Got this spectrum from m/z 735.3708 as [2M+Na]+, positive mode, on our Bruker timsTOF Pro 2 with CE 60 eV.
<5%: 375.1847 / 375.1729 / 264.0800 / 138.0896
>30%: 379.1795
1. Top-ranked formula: C21H25FN2O2
2. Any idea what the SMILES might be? C1CC(CO)CCN1C(=O)NC(Cc1ccccc1)c1ccccc1F
3. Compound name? N-[1-(2-fluorophenyl)-2-phenylethyl]-4-(hydroxymethyl)piperidine-1-carboxamide
